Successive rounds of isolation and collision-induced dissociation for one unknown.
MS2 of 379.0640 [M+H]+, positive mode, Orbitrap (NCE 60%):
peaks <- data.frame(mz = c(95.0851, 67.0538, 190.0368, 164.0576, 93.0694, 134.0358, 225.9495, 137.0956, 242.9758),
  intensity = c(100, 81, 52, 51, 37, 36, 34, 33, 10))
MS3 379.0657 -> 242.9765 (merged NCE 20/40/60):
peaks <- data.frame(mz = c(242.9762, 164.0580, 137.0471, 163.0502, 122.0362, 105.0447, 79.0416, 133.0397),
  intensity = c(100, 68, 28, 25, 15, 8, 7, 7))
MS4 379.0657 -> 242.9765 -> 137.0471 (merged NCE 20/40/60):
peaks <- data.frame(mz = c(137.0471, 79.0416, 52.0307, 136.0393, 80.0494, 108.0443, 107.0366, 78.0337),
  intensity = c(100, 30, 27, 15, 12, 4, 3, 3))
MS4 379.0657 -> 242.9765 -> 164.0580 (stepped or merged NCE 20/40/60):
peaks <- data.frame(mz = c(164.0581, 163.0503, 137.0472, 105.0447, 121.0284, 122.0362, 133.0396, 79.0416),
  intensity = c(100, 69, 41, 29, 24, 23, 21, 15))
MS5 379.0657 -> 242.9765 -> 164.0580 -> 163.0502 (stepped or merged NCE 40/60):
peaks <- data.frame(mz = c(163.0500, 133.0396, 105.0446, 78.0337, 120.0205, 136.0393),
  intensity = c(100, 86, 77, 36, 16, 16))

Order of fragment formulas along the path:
C17H20BrN2O3+ -(C9H12O)-> C8H8BrN2O2+ -(Br)-> C8H8N2O2+ -(H)-> C8H7N2O2+
formula	C17H19BrN2O3
smiles	CC12CCCCC1C2C(=O)NN=Cc1cc2c(cc1Br)OCO2
